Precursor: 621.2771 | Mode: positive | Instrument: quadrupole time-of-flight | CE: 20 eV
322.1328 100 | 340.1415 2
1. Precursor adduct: [2M+Na]+
2. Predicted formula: C17H18FN3O
3. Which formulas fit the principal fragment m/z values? 322.1328 C17H18FN3NaO+
